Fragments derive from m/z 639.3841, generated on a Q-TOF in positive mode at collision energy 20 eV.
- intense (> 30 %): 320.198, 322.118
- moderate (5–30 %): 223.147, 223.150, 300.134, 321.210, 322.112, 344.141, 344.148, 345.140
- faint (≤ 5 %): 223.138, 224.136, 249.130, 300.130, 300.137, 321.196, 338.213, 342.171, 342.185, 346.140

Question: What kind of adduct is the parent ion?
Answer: [2M+H]+
Question: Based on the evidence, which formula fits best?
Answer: C17H25N3O3
Question: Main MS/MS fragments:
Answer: 320.198 C17H26N3O3+
Question: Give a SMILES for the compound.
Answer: CCC(NC(=O)N1CC2CC3CC2C1C3O)c1c(C)noc1C
Question: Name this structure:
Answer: N-[1-(3,5-dimethyl-1,2-oxazol-4-yl)propyl]-2-hydroxy-4-azatricyclo[4.2.1.0,3,7]nonane-4-carboxamide
